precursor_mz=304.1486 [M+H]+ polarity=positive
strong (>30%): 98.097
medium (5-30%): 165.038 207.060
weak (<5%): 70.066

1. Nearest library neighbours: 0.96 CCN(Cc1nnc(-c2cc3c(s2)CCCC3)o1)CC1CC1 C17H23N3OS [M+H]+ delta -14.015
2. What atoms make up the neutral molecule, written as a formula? C16H21N3OS
3. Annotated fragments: 207.060 C10H11N2OS+; 98.097 C6H12N+; 70.066 C4H8N+
4. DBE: 8
5. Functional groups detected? tertiary amine, thiophene
6. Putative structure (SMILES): CN(Cc1nnc(-c2cc3c(s2)CCCC3)o1)CC1CC1
7. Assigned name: (cyclopropylmethyl)(methyl){[5-(4,5,6,7-tetrahydro-1-benzothiophen-2-yl)-1,3,4-oxadiazol-2-yl]methyl}amine
8. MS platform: Bruker timsTOF Pro 2
9. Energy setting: 40 eV
10. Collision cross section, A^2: 182.0
